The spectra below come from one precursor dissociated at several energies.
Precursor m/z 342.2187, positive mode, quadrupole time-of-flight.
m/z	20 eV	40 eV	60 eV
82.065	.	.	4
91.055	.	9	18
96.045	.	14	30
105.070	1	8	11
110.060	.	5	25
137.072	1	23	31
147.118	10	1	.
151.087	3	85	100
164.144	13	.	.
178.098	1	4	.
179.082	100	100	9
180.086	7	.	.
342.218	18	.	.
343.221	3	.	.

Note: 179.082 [C9H11N2O2+] is the top peak at low CE, replaced by 151.087 [C8H11N2O+] once the energy is high.
By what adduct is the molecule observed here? [M+H]+. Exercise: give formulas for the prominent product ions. 179.082 C9H11N2O2+, 164.144 C11H18N+, 151.087 C8H11N2O+, 137.072 C7H9N2O+, 110.060 C6H8NO+, 105.070 C8H9+, 96.045 C5H6NO+. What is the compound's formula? C20H27N3O2. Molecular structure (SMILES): c1cccc(C(C)(C)C(C)NC(=O)CCc2c(C)nc(C)[nH]c2=O)c1.
